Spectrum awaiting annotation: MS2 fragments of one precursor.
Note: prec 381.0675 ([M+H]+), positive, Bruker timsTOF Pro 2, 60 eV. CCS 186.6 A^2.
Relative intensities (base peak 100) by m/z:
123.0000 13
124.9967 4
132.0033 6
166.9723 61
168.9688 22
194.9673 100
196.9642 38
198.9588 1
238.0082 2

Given [M+H]+, one obtains M = 381.0675 - 1.0073 = 380.0602 Da.
Accurate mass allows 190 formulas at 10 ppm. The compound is C17H17ClN2O4S (+1.2 ppm, 10 rings plus double bonds).
Peak-by-peak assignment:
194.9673 C9H4ClOS+, loss of C8H14N2O3
166.9723 C8H4ClS+, loss of C9H14N2O4
132.0033 C8H4S+, loss of C9H14ClN2O4
Q: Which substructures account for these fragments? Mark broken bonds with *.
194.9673 *C(=O)c1sc2ccccc2c1Cl
166.9723 *c1sc2ccccc2c1Cl
132.0033 *c1sc2ccccc2c1*
The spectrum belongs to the C17H17ClN2O4S compound CCOC(=O)CC1C(=O)NCCN1C(=O)c1sc2ccccc2c1Cl.
